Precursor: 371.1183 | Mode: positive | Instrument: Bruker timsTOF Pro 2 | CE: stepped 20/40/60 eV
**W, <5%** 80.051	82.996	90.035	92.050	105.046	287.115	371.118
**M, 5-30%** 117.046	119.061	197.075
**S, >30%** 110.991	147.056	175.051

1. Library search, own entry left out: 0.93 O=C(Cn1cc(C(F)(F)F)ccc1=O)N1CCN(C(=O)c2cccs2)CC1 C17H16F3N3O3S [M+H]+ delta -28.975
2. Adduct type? [M+H]+
3. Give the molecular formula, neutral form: C18H18N4O3S
4. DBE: 12
5. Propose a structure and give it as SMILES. Cc1ccn(CC(=O)N2CCN(C(=O)c3cccs3)CC2)c(=O)c1C#N
